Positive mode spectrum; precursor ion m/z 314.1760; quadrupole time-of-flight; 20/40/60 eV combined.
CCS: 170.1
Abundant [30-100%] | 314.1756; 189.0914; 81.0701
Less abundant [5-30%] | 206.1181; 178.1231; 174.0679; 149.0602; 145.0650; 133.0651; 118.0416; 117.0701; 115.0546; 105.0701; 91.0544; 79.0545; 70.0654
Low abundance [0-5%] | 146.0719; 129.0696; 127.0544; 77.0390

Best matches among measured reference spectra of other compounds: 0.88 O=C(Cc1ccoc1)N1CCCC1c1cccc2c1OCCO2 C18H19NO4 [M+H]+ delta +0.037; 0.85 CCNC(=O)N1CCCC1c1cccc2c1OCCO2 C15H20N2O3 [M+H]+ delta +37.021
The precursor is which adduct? [M+H]+
What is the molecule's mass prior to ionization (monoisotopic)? 313.1678
Formula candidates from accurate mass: C19H23NO3 (+3.0 ppm), C17H25F2NS (+3.7 ppm), C13H24N5O2P (+6.3 ppm), C16H27NO3S (-7.8 ppm), C12H28FN3OS2 (+9.4 ppm); 26 CHNOPSFCl formulas within 10 ppm
Which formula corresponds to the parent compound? C19H23NO3
Assigned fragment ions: 189.0914 C12H13O2+, 81.0701 C6H9+, 70.0654 C4H8N+
Annotation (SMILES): O=C(C1CC=CCC1)N1CCCC1c1cccc2c1OCCO2
